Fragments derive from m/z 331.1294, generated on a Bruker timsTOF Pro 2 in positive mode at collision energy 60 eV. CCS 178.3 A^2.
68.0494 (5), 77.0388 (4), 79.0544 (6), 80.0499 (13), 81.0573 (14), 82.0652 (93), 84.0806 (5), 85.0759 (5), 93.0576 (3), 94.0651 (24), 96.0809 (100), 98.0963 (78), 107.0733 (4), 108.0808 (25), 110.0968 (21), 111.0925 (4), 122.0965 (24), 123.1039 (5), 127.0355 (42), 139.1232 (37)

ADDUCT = [M+H]+
FORMULA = C15H20F2N2O2S
PRECURSOR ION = C15H21F2N2O2S+
FRAGMENTS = 139.1232 C8H15N2+, 127.0355 C7H5F2+, 98.0963 C6H12N+, 96.0809 C6H10N+, 82.0652 C5H8N+
SMILES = CN1CCC2(CCN(S(=O)(=O)c3ccc(C(F)F)cc3)C2)C1
NAME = 2-[4-(difluoromethyl)benzenesulfonyl]-7-methyl-2,7-diazaspiro[4.4]nonane
